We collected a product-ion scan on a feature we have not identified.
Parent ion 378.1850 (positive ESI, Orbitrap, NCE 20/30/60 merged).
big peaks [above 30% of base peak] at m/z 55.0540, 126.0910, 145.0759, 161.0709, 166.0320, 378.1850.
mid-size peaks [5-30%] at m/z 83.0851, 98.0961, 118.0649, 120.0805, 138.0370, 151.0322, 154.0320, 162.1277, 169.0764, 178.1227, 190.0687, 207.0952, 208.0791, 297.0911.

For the [M+H]+ case the neutral comes to 378.1850 - 1.0073 = 377.1777 Da.
37 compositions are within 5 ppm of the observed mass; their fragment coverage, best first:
C13H28N7O2PS +3.8 ppm, 98%
C19H27N3O3S +1.1 ppm, 95%
C12H27N9OS2 -0.7 ppm, 74%
Tie-break: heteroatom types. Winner C19H27N3O3S (+1.1 ppm, RDBE 8); runner-up C13H28N7O2PS needs more element kinds.
Taking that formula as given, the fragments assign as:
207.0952 C11H15N2S+, loss of C8H13NO3
166.0320 C8H8NOS+, loss of C11H20N2O2
161.0709 C9H9N2O+, loss of C10H19NO2S
151.0322 C7H7N2S+, loss of C12H21NO3
138.0370 C7H8NS+, loss of C12H20N2O3
126.0910 C7H12NO+, loss of C12H16N2O2S
55.0540 C4H7+, loss of C15H21N3O3S
Cleavage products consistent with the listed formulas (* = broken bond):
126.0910 *C(=O)N1CCCCCC1
55.0540 *CCCC
Verdict: 1-AZEPANYL(1-BUTYL-7-METHYL-4,4-DIOXIDO-1H-4,1,2-BENZOTHIADIAZIN-3-YL)METHANONE, formula C19H27N3O3S, SMILES CCCCN1N=C(C(=O)N2CCCCCC2)S(=O)(=O)c2ccc(C)cc21.
